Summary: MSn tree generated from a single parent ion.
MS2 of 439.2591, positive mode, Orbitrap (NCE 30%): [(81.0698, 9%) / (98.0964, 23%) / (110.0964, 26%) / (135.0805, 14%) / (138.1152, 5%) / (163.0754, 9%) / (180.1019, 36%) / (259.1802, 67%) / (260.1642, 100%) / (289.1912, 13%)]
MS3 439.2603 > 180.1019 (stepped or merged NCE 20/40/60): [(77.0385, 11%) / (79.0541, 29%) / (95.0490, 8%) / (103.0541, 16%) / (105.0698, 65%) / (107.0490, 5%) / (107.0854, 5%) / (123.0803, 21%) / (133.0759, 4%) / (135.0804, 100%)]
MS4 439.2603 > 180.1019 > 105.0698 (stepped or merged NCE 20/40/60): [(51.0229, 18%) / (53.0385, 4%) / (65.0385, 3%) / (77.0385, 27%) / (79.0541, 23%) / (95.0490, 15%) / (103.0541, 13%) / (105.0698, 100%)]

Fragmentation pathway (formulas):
C26H35N2O4+ -(C16H21NO2)-> C10H14NO2+ -(C2H5NO2)-> C8H9+
Q: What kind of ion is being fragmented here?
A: [M+H]+
Q: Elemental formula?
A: C26H34N2O4
Q: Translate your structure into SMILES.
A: Cc1ccc(C)c(OCC(=O)NC2CCCCC2NC(=O)COc2cc(C)ccc2C)c1
